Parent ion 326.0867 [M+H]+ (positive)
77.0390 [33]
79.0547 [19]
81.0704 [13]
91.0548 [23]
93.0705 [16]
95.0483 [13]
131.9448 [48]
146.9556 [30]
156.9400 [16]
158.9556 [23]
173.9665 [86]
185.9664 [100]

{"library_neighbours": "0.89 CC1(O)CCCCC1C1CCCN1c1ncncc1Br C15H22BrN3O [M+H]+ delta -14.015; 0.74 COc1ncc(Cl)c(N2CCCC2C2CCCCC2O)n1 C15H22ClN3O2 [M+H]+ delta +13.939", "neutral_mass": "325.0790", "formula": "C14H20BrN3O", "fragments": "185.9664 C5H5BrN3+, 173.9665 C4H5BrN3+, 77.0390 C6H5+", "groups": "alcohol; pyrrolidine; pyrimidine; aryl bromide", "smiles": "c1(N2CCCC2C2CCCCC2O)ncncc1Br", "name": "2-[1-(5-bromopyrimidin-4-yl)pyrrolidin-2-yl]cyclohexan-1-ol", "instrument": "Bruker timsTOF Pro 2", "collision_energy": "60 eV", "ccs": "166.4"}
